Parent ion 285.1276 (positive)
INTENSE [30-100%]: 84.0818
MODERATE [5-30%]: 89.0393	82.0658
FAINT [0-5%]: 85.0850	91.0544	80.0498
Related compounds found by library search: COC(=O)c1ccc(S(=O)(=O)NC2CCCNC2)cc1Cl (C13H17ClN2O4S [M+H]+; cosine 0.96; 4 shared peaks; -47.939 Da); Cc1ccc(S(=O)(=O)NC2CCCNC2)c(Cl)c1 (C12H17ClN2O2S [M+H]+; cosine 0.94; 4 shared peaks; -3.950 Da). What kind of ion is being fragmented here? [M+H]+. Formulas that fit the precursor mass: C8H15F3N6O2 (-1.9 ppm), C13H20N2O3S (+3.0 ppm), C11H17FN6S (-5.7 ppm), C8H18F2N6OS (-9.7 ppm); 30 CHNOPSFCl formulas within 10 ppm. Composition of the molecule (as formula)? C13H20N2O3S. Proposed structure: COCc1cccc(S(=O)(=O)NC2CCCNC2)c1. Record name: 3-(methoxymethyl)-N-[(3S)-piperidin-3-yl]benzene-1-sulfonamide. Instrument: Bruker timsTOF Pro 2. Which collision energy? 60 eV. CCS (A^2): 166.8.
